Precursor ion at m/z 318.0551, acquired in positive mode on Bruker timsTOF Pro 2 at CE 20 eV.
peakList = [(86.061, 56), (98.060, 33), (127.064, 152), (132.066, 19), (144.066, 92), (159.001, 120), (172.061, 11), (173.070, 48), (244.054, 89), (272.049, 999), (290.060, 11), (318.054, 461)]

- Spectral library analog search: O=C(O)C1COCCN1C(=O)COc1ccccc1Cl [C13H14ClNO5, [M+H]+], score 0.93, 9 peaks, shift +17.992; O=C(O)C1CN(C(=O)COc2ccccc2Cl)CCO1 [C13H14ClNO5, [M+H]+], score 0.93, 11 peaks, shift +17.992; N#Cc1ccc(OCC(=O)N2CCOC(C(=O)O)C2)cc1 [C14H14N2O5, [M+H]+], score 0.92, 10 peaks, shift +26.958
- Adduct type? [M+H]+
- Which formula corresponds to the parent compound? C13H13ClFNO5
- Which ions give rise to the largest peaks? 272.049 C12H12ClFNO3+, 244.054 C11H12ClFNO2+, 159.001 C7H5ClFO+, 144.066 C6H10NO3+, 127.064 C6H9NO2+
- Losses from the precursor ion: CH2O2 (formic acid (or H2O + CO)) to 272.049
- What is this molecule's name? 4-[2-(3-chloro-4-fluorophenoxy)acetyl]morpholine-2-carboxylic acid
- Molecular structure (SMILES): O=C(O)C1CN(C(=O)COc2ccc(F)c(Cl)c2)CCO1
